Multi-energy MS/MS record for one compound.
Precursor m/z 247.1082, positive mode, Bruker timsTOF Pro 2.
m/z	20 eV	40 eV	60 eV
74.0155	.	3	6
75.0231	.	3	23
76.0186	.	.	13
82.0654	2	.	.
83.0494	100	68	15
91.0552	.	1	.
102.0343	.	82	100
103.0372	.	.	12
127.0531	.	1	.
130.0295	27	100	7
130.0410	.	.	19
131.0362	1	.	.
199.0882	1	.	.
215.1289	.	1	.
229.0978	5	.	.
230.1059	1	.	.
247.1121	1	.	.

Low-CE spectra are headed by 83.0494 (C5H7O+); high-CE spectra are headed by 102.0343 (C7H4N+).
Q: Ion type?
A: [M+H]+
Q: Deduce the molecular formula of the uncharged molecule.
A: C13H14N2O3
Q: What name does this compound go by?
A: 3-cyano-N-[(3-hydroxyoxolan-3-yl)methyl]benzamide
Q: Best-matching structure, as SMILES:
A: N#Cc1cccc(C(=O)NCC2(O)CCOC2)c1
